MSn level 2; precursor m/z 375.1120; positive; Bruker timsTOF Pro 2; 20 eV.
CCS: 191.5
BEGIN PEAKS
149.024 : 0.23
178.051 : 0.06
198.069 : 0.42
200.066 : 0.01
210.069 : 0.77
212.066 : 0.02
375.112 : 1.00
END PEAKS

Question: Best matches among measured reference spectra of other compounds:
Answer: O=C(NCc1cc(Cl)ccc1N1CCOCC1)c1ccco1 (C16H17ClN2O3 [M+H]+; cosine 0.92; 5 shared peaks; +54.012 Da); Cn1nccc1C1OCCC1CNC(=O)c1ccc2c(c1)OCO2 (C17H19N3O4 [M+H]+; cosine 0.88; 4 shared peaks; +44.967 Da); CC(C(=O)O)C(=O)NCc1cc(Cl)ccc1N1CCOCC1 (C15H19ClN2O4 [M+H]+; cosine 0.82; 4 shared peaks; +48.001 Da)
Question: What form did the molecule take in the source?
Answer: [M+H]+
Question: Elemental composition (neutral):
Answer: C19H19ClN2O4
Question: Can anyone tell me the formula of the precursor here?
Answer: C19H20ClN2O4+
Question: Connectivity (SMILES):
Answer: O=C(O)c1ccc(C(=O)NCc2cc(Cl)ccc2N2CCOCC2)cc1
